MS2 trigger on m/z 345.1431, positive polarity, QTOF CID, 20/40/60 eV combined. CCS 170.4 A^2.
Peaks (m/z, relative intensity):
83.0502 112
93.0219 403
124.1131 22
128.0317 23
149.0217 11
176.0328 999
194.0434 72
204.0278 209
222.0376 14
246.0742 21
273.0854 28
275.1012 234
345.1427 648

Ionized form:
[M+H]+
neutral_monoisotopic_mass:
344.1348
Calculated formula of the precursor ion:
C16H20F3N2O3+
Annotate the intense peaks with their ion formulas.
275.1012 C12H14F3N2O2+; 204.0278 C8H5F3NO2+; 176.0328 C7H5F3NO+; 83.0502 C5H7O+
Formula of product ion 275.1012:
C12H14F3N2O2+
How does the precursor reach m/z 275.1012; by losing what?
C4H6O
Which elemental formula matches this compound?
C16H19F3N2O3
Number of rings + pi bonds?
7
What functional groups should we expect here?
amide, pyridine, trifluoromethyl
Canonical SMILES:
O=C(c1cccc(OCC(F)(F)F)n1)N(CC1CCOC1)C1CC1
